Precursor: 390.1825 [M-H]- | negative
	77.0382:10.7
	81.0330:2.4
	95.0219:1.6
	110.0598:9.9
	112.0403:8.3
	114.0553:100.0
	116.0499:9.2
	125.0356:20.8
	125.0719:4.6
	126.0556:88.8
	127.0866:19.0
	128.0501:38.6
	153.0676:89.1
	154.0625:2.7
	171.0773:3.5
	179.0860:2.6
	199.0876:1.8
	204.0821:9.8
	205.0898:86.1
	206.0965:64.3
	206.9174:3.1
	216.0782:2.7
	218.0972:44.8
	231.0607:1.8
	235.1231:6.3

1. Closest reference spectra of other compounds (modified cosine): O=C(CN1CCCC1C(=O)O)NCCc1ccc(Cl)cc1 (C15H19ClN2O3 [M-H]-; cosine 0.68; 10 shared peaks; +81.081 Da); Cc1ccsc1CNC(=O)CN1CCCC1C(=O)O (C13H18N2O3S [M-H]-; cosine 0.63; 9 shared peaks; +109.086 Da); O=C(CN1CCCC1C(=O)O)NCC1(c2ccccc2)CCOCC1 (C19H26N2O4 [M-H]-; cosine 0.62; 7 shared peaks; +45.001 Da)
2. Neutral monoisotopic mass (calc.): 391.1896
3. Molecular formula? C23H25N3O3
4. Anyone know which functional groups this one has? carboxylic acid, amide, tertiary amine, benzene ring, indole, pyrrolidine
5. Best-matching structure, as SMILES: O=C(CN1CCCC1C(=O)O)NCC(c1ccccc1)c1c[nH]c2ccccc12
6. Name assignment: (2R)-1-({[2-(1H-indol-3-yl)-2-phenylethyl]carbamoyl}methyl)pyrrolidine-2-carboxylic acid
7. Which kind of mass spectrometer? Bruker timsTOF Pro 2
8. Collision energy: 60 eV
9. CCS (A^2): 204.2
